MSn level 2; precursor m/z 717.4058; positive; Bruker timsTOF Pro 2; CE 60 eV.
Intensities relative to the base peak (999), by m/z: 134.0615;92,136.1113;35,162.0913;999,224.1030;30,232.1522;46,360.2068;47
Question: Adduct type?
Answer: [2M+H]+
Question: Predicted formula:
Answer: C19H26N4O3
Question: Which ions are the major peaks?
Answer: 162.0913 C10H12NO+, 136.1113 C9H14N+, 134.0615 C8H8NO+
Question: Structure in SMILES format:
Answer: CCn1cc(OC2COCC2NC(=O)c2ccn(C)c2C2CCC2)cn1
